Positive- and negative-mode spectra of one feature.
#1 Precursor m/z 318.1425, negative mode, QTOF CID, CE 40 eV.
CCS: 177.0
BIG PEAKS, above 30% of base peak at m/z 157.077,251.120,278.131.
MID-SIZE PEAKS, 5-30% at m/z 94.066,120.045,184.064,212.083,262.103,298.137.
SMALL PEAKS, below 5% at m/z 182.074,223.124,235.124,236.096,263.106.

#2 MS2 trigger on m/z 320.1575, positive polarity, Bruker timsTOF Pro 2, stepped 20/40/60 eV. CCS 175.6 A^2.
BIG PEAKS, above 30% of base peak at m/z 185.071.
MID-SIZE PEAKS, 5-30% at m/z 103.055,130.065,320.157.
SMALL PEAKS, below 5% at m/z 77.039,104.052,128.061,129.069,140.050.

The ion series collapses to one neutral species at 319.1498 from 318.1425 as [M-H]-, 319.1502 from 320.1575 as [M+H]+.
Formula: C17H19F2N3O
Fragments: from the [M-H]- precursor, 298.137 C17H17FN3O-, 278.131 C17H16N3O-, 251.120 C16H15N2O-, 157.077 C10H9N2-, 94.066 C6H8N-
Smiles: O=C(c1[nH]nc(-c2ccccc2)c1C)N1CCC(F)(F)C(C)C1
